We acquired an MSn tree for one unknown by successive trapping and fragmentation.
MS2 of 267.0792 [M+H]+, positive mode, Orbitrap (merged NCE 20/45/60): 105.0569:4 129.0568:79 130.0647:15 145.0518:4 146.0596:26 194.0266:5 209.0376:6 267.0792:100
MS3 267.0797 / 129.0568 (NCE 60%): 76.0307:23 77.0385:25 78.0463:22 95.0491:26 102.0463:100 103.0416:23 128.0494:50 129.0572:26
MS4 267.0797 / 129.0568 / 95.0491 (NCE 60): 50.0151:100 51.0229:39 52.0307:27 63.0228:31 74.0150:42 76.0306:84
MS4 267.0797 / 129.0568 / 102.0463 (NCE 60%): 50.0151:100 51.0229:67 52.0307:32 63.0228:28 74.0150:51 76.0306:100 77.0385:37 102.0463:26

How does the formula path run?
C12H15N2O3S+, minus C3H8NO3S gives C9H7N+, minus CHN gives C8H6+
Question: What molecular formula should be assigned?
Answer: C12H14N2O3S
Question: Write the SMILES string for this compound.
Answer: O(C)CCNS(=O)(=O)c1cccc2cnccc12
